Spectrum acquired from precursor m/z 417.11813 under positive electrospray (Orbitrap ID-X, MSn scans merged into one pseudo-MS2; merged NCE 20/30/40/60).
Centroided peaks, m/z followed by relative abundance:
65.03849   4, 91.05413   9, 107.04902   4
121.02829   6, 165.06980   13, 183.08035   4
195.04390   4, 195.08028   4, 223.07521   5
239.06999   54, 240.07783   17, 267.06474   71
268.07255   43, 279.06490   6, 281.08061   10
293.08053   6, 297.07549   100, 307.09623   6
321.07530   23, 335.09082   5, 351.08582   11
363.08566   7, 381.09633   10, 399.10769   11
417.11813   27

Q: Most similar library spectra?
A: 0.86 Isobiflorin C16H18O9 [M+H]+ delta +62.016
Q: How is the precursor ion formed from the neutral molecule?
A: [M+H]+
Q: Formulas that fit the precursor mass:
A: C12H22FN4O9P (0.0 ppm), C21H20O9 (+0.3 ppm), C13H21F5O9 (+0.7 ppm), C15H29O7PS2 (+3.9 ppm), C14H17FN6O8 (+4.0 ppm); 119 CHNOPSFCl formulas within 5 ppm
Q: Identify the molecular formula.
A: C21H20O9
Q: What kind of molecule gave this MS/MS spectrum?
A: Phenylpropanoids and polyketides > Isoflavonoids > Isoflavonoid C-glycosides
Q: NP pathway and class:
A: Shikimates and Phenylpropanoids > Isoflavonoids
Q: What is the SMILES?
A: O=c1c(-c2ccc(O)cc2)coc2c(C3OC(CO)C(O)C(O)C3O)c(O)ccc12
Q: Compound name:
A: Puerarin
